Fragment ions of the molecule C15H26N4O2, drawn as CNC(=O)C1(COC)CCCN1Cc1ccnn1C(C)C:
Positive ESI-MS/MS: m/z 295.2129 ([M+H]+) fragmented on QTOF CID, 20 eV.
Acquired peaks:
81.045|18; 114.092|7; 123.093|100; 171.114|4; 185.129|7; 236.176|7; 295.213|14
